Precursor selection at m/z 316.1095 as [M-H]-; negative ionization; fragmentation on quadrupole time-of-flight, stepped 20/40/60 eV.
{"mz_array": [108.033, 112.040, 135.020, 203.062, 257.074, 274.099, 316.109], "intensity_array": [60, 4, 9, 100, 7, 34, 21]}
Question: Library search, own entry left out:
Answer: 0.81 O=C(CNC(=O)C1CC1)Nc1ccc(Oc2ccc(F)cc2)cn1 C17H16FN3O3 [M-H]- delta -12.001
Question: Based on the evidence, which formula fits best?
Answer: C16H16FN3O3
Question: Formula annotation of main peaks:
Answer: 274.099 C14H13FN3O2-; 257.074 C14H10FN2O2-; 203.062 C11H8FN2O-; 135.020 C6H3N2O2-; 108.033 C5H4N2O-
Question: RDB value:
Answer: 10
Question: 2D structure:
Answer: CC(=O)NC(C)C(=O)Nc1ccc(Oc2ccc(F)cc2)cn1
